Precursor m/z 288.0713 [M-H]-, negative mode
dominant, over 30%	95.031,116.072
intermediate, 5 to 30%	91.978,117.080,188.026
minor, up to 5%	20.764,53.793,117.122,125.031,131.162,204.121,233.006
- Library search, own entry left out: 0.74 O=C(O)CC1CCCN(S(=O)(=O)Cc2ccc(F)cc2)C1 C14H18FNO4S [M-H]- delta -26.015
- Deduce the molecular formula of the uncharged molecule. C12H16FNO4S
- Can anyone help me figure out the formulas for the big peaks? 117.080 C5H11NO2-; 116.072 C5H10NO2-; 95.031 C6H4F-
- m/z 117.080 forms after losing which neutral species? C7H4FO2S
- List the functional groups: carboxylic acid, sulfonamide, benzene ring, aryl fluoride
- Canonical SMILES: C(c1ccc(F)cc1)S(=O)(=O)NC(C(=O)O)C(C)C
- Instrument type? Bruker timsTOF Pro 2
- CE: 40 eV
- Collision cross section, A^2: 160.1
